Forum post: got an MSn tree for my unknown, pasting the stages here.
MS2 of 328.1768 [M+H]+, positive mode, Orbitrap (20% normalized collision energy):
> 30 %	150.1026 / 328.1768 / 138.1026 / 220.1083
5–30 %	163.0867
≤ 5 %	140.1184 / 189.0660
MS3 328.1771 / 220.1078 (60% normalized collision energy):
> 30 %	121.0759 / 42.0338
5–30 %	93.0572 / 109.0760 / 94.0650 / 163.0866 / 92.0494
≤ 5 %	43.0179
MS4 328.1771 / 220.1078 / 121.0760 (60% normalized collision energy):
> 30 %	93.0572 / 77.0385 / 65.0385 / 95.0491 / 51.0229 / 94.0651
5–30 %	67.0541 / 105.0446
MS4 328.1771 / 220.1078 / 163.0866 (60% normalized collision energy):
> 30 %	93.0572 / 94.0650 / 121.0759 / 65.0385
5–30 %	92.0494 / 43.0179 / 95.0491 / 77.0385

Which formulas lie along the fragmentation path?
C17H22N5O2+, minus C6H8N2 gives C11H14N3O2+, minus C4H5NO2 gives C7H9N2+
C17H22N5O2+, minus C6H8N2 gives C11H14N3O2+, minus C2H3NO gives C9H11N2O+
FORMULA	C17H21N5O2
NAME	N-(3-acetamidophenyl)-2-{7-methyl-2H,4H,5H,6H,7H-pyrazolo[4,3-c]pyridin-5-yl}acetamide
SMILES	CC(=O)Nc1cccc(NC(=O)CN2Cc3cn[nH]c3C(C)C2)c1
